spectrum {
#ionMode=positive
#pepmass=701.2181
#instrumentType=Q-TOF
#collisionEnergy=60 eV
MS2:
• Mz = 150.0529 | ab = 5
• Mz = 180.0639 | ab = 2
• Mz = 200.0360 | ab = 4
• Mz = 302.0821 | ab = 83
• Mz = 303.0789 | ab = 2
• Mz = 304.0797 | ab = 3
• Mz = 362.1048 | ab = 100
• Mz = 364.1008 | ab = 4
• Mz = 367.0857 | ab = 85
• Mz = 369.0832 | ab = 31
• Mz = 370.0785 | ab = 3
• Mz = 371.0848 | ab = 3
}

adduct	[2M+Na]+
neutral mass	339.1140
formula	C16H21NO5S
precursor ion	C32H42N2NaO10S2+
fragments	302.0821 C14H17NNaO3S+, 200.0360 C6H11NNaO3S+, 150.0529 C6H9NNaO2+
smiles	COC1(C(=O)O)CCCN(S(=O)(=O)C2Cc3ccccc3C2)C1
